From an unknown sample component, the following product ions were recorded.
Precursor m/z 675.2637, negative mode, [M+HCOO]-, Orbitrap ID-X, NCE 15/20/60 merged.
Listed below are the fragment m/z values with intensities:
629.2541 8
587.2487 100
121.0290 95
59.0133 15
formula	C33H42O12
groups	ester, alcohol, benzene ring
smiles	CC(=O)OC1CC2(O)C(OC(=O)c3ccccc3)C3C4(OC(C)=O)COC4CC(O)C3(C)C(O)C(OC(C)=O)C(=C1C)C2(C)C
name	9-Dihydro-13-acetylbaccatin III
